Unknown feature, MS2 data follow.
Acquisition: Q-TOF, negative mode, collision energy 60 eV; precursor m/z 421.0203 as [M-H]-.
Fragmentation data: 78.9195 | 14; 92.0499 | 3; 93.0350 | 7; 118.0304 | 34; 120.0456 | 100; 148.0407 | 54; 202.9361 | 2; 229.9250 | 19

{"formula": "C18H16BrFN2O4", "smiles": "COc1c(Br)cc(F)cc1NC(=O)CCN1C(=O)COc2ccccc21", "name": "N-(3-bromo-5-fluoro-2-methoxyphenyl)-3-(3-oxo-3,4-dihydro-2H-1,4-benzoxazin-4-yl)propanamide"}
